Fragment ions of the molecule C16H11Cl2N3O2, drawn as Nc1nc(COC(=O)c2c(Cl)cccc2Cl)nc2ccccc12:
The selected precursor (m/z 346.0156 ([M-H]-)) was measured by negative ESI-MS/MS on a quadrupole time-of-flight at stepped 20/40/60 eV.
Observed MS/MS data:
117.0450  31
144.0562  31 <C8H6N3->
144.9615  510 <C6H3Cl2->
172.0519  334 <C9H6N3O->
188.9515  81 <C7H3Cl2O2->
200.0468  999 <C10H6N3O2->
310.0394  40 <C16H9ClN3O2->
346.0159  337 <C16H10Cl2N3O2->
